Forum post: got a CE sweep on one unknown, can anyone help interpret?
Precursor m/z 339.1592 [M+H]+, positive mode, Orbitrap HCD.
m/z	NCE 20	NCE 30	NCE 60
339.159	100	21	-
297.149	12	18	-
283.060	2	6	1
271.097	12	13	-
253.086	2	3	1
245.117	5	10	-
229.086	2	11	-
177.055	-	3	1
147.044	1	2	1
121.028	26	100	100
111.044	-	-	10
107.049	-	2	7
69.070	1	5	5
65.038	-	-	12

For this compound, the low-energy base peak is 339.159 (C21H23O4+) and the high-energy base peak is 121.028 (C7H5O2+).
What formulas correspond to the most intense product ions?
297.149 C19H21O3+, 271.097 C16H15O4+, 229.086 C14H13O3+, 121.028 C7H5O2+, 111.044 C6H7O2+, 65.038 C5H5+
Molecular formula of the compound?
C21H22O4
Proposed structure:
C=CC(C)(C)c1cc(C=CC(=O)c2ccc(OC)cc2)c(O)cc1O
